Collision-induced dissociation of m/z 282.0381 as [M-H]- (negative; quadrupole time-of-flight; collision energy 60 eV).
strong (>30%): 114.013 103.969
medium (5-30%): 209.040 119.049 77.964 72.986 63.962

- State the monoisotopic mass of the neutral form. 283.0449
- Chemical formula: C11H13N3O2S2
- Write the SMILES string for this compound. Cc1nnc(NS(=O)(=O)CCc2ccccc2)s1
